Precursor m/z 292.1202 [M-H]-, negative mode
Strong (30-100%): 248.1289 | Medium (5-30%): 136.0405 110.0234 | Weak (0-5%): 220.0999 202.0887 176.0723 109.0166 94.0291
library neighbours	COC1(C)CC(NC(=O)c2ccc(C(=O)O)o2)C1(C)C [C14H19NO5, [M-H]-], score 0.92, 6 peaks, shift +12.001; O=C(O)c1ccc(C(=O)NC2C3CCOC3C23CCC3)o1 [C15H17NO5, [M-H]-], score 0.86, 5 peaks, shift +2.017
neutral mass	293.1263
formula	C15H19NO5
precursor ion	C15H18NO5-
fragments	248.1289 C14H18NO3-, 202.0887 C12H12NO2-, 176.0723 C10H10NO2-, 136.0405 C7H6NO2-
smiles	CCOC1CC(NC(=O)c2ccc(C(=O)O)o2)C12CCC2
instrument	Bruker timsTOF Pro 2
collision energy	stepped 20/40/60 eV
ccs	178.7
